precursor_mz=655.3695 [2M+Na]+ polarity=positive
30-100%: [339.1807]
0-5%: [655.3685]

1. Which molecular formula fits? C17H24N4O2
2. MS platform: Bruker timsTOF Pro 2
3. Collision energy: 20/40/60 eV combined
4. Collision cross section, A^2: 257.3
